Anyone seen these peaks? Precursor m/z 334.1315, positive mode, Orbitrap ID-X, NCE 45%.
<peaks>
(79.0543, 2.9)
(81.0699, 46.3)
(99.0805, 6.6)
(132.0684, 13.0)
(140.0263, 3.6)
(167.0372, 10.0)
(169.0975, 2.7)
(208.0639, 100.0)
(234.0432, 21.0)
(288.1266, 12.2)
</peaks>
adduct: [M+H]+
formula: C17H20ClN3O2
fragments: 234.0432 C11H9ClN3O+; 208.0639 C10H11ClN3+; 81.0699 C6H9+
groups: amide; benzene ring; pyrazole; aryl chloride
name: N-[1-(4-chlorophenyl)-3-methyl-1H-pyrazol-5-yl]-5,5-dimethyloxolane-2-carboxamide
smiles: c1cc(-n2nc(C)cc2NC(=O)C2CCC(C)(C)O2)ccc1Cl
